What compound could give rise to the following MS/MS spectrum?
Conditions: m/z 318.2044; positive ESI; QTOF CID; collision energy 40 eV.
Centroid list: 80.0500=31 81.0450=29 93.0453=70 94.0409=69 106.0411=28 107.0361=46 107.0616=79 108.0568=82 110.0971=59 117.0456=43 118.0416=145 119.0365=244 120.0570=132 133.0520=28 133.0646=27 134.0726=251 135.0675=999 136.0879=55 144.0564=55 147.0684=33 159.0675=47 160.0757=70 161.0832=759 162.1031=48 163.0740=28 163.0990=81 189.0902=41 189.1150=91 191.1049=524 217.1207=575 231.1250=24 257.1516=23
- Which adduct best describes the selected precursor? [M+H]+
- what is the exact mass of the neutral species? 317.1964
- Report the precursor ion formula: C15H24N7O+
- Major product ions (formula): 217.1207 C10H13N6+; 191.1049 C8H11N6+; 189.0902 C8H9N6+; 119.0365 C5H3N4+; 110.0971 C7H12N+; 107.0616 C6H7N2+; 80.0500 C5H6N+
- What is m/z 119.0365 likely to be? C5H3N4+
- The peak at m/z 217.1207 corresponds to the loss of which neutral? C5H11NO
- What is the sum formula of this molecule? C15H23N7O
- How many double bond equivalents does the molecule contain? 8
- What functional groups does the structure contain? alcohol; tertiary amine; piperazine; pyrimidine
- Connectivity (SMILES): n1(CC)nnc2c(N3CCN(CC(O)C4CC4)CC3)ncnc21
